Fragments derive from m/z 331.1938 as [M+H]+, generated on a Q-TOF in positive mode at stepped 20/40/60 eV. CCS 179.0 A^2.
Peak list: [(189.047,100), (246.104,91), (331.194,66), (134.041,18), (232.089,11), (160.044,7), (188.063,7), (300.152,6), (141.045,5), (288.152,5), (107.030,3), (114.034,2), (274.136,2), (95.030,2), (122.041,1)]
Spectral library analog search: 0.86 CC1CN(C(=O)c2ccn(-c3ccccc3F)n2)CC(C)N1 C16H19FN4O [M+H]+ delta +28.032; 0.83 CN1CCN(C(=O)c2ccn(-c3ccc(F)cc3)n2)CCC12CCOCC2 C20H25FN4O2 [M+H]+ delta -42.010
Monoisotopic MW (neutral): 330.1856
Possible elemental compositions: C18H23FN4O (+2.8 ppm), C10H22N10O3 (-3.4 ppm), C18H31FS2 (+4.2 ppm), C17H31ClN2S (-9.5 ppm); 28 CHNOPSFCl formulas within 10 ppm
Based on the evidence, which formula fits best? C18H23FN4O
Q: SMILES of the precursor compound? CC(C)C1CN(C(=O)c2ccn(-c3ccccc3F)n2)CCN1C
